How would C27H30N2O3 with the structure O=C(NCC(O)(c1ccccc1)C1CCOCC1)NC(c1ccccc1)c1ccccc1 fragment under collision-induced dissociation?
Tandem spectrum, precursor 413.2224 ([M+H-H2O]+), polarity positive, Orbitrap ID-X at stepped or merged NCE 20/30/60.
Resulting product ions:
>30%: [167.0854 [C13H11+]	204.1382 [C13H18NO+]]
5-30%: [413.2222 [C27H29N2O2+]	165.0698 [C13H9+]	152.0618 [C12H8+]	166.0778 [C13H10+]	91.0538 [C7H7+]]
<5%: [143.0852 [C11H11+]]
